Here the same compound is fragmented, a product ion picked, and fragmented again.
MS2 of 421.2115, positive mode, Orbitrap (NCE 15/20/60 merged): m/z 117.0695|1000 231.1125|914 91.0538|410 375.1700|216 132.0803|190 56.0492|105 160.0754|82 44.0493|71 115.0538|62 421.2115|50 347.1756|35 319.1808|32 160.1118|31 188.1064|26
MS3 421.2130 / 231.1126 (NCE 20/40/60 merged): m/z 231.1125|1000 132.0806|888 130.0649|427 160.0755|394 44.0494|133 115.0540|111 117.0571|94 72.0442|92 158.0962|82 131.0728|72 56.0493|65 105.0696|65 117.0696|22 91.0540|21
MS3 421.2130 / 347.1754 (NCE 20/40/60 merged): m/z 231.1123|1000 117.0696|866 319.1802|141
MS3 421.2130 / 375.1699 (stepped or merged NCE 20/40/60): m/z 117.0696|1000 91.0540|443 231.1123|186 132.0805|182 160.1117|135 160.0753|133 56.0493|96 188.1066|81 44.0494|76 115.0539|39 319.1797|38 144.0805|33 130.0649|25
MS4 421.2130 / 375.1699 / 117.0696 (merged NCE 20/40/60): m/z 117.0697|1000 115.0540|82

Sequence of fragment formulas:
C25H29N2O4+, minus C12H14O2 gives C13H15N2O2+
C25H29N2O4+, minus C3H6O2 gives C22H23N2O2+
C25H29N2O4+, minus C2H6O gives C23H23N2O3+, minus C14H14N2O3 gives C9H9+
Adduct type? [M+H-H2O]+
Provide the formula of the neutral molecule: C25H30N2O5
Molecule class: Amino acids, peptides, and analogues
Any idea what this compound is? quinapril
Output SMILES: C(=O)(O)C1Cc2ccccc2CN1C(=O)C(C)NC(CCc1ccccc1)C(=O)OCC
